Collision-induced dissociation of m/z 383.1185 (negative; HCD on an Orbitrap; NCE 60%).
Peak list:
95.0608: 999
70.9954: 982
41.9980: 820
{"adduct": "[M-H]-", "candidate_formulas": "C19H20N4O3S (+0.4 ppm), C19H18ClFN6 (-2.0 ppm), C11H24N6O5S2 (+2.1 ppm), C14H26ClF4O3P (+3.5 ppm), C24H17FN2O2 (-4.2 ppm); 68 CHNOPSFCl formulas within 5 ppm", "formula": "C19H20N4O3S", "fragments": "95.0608 C5H7N2-; 41.9980 CNO-", "diagnostic_ions": "41.9980 = cyanate", "rdbe": "12", "groups": "ester; amide; methoxy; benzene ring; pyrazole; thiazole", "smiles": "COC(=O)c1ccc(C(=O)NCCc2csc(-n3nc(C)cc3C)n2)cc1"}
